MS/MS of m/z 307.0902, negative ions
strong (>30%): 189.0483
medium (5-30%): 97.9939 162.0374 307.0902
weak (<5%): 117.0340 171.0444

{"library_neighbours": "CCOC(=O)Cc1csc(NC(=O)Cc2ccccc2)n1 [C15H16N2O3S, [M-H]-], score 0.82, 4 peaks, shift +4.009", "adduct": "[M-H]-", "neutral_mass": "308.0983", "candidate_formulas": "C13H16F4N2S (+1.4 ppm), C10H12N8O4 (-2.2 ppm), C18H16N2OS (-2.8 ppm); 30 CHNOPSFCl formulas within 5 ppm", "formula": "C18H16N2OS", "fragments": "189.0483 C10H9N2S-; 117.0340 C8H5O-; 97.9939 C3H2N2S-", "groups": "amide; benzene ring; thiazole", "name": "N-(5-benzyl-1,3-thiazol-2-yl)-2-phenylacetamide", "smiles": "O=C(Cc1ccccc1)Nc1ncc(Cc2ccccc2)s1", "instrument": "Orbitrap ID-X", "collision_energy": "NCE 30"}
